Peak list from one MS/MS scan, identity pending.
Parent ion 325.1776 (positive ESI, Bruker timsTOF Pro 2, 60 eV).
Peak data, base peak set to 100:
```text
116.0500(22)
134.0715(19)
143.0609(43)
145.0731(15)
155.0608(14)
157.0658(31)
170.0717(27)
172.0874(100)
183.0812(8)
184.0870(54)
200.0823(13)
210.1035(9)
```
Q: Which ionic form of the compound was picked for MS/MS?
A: [M+H]+
Q: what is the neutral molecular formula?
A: C17H20N6O
Q: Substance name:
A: 4-[(2S,4R)-4-methoxy-2-(4-methyl-4H-1,2,4-triazol-3-yl)pyrrolidin-1-yl]-5-methylquinazoline
Q: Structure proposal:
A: COC1CC(c2nncn2C)N(c2ncnc3cccc(C)c23)C1
